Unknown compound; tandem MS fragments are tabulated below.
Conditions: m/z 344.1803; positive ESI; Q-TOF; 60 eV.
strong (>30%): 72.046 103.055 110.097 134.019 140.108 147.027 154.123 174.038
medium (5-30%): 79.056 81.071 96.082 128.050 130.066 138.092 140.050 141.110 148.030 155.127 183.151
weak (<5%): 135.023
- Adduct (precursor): [M+H]+
- Determine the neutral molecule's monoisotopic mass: 343.1718
- Assign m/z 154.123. C9H16NO+
- Precursor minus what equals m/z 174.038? C9H18N2O
- Which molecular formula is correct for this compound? C19H25N3OS
- Count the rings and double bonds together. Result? 9
- Identify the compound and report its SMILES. c1ccccc1-c1cnc(CN2CCC(CC(=O)N(C)C)CC2)s1
- Which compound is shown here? N,N-dimethyl-2-{1-[(5-phenyl-1,3-thiazol-2-yl)methyl]piperidin-4-yl}acetamide
